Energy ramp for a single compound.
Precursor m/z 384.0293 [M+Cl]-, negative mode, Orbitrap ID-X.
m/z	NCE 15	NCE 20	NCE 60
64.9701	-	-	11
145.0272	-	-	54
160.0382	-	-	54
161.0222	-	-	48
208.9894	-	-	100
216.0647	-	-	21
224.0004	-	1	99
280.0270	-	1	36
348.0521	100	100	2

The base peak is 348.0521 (C14H13F3NO4S-) when the collision energy is low and 208.9894 (C7H4F3O2S-) when it is high.
{"fragments": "348.0521 C14H13F3NO4S-, 280.0270 C10H9F3NO3S-, 224.0004 C7H5F3NO2S-, 208.9894 C7H4F3O2S-, 145.0272 C7H4F3-, 64.9701 HO2S-", "formula": "C14H14F3NO4S", "smiles": "CC(O)(CNS(=O)(=O)c1ccc(C(F)(F)F)cc1)c1ccco1"}
